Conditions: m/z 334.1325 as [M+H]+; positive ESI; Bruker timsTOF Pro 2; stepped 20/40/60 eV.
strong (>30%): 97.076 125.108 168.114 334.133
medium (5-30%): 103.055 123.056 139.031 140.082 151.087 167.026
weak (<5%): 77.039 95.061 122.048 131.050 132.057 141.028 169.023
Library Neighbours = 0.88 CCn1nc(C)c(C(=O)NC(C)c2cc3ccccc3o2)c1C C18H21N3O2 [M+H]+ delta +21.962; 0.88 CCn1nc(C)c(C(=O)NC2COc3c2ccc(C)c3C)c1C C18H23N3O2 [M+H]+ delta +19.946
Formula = C17H20ClN3O2
Fragments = 168.114 C8H14N3O+, 151.087 C8H11N2O+, 125.108 C7H13N2+, 123.056 C6H7N2O+, 97.076 C5H9N2+
Smiles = c12cccc(Cl)c1OCCC2NC(=O)c1c(C)nn(CC)c1C
